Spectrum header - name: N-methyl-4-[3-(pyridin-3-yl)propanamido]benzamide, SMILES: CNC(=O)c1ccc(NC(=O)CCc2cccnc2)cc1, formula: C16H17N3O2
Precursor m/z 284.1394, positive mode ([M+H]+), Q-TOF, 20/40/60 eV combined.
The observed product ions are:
strong (>30%): 120.0447 253.0976
medium (5-30%): 92.0499 106.0656 121.0388 284.1395
weak (<5%): 94.0652 134.0602
Ion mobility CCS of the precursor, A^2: 161.2
